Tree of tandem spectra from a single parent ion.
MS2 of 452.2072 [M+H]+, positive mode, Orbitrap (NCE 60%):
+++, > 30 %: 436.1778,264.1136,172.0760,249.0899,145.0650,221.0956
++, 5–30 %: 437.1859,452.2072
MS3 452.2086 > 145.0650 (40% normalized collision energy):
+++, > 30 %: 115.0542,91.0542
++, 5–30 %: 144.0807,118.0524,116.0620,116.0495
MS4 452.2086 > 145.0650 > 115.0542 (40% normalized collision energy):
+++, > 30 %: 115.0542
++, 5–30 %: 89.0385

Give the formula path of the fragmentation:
C27H26N5O2+ -(C17H17N5O)-> C10H9O+ -(CH2O)-> C9H7+
Q: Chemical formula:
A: C27H25N5O2
Q: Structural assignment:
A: COc1ccc2c(Nc3cc(NC(=O)c4cccc(C(C)(C)C#N)c4)ccc3C)ncnc2c1
